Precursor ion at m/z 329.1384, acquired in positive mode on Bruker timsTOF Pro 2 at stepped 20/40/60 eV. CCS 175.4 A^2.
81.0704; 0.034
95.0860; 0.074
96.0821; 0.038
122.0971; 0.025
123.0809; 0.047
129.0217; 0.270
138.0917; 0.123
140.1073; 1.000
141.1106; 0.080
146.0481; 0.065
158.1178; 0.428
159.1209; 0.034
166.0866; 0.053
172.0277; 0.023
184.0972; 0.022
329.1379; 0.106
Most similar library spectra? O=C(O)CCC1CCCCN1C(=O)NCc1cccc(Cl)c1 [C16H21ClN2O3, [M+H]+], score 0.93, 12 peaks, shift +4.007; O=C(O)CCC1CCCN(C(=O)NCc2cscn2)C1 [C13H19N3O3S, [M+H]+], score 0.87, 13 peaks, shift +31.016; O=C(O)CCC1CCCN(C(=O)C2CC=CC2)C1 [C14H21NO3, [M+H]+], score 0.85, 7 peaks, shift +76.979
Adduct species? [M+H]+
Mass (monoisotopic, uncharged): 328.1302
Write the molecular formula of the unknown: C14H21ClN4O3
Which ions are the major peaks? 166.0866 C9H12NO2+; 158.1178 C8H16NO2+; 146.0481 C5H9ClN3+; 140.1073 C8H14NO+; 138.0917 C8H12NO+; 129.0217 C5H6ClN2+; 123.0809 C8H11O+; 95.0860 C7H11+
Anyone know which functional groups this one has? carboxylic acid; urea; piperidine; pyrazole; aryl chloride
Suggested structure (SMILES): Cn1cc(Cl)c(CNC(=O)N2CCCCC2CCC(=O)O)n1
